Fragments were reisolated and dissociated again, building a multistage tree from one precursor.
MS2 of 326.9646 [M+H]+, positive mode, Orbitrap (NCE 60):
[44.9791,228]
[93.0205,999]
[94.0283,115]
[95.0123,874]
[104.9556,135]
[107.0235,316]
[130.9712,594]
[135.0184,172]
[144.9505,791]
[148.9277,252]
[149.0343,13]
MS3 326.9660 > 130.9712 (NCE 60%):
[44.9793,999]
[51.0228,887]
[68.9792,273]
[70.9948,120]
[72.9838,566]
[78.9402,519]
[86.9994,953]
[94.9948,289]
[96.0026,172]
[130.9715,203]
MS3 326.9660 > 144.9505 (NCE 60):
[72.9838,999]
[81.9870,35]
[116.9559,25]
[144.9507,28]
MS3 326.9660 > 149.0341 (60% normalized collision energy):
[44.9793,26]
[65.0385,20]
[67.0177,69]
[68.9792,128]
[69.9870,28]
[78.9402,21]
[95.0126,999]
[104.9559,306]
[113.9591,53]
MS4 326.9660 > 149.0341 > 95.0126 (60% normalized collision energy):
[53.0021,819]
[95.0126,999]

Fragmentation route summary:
C12H8ClN2O3S2+ -(C7H4N2O3S)-> C5H4ClS+
C12H8ClN2O3S2+ -(C7H6N2O2S)-> C5H2ClOS+
Formula: C12H7ClN2O3S2
Smiles: O=C(CSc1nnc(-c2ccco2)o1)c1ccc(Cl)s1
